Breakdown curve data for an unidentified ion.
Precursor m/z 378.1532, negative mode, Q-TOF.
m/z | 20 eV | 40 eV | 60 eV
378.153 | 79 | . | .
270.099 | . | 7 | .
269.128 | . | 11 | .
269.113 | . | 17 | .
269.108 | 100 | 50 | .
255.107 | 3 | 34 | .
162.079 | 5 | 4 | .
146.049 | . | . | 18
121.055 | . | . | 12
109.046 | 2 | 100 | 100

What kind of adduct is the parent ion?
[M-H]-
Peak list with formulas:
255.107 C14H12FN4-; 146.049 C6H4N5-; 109.046 C7H6F-
Neutral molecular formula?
C21H19F2N5
Any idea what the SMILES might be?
Cc1nc(NC(Cc2cccc(F)c2)c2cccc(F)c2)c2cnn(C)c2n1
